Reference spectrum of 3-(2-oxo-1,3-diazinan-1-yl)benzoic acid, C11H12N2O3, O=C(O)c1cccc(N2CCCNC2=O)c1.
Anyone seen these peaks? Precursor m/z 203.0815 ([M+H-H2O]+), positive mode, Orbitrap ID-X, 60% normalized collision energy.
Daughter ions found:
{(56.013,42%), (65.038,43%), (95.049,63%), (117.057,46%), (118.065,53%), (128.049,93%), (147.055,100%)}
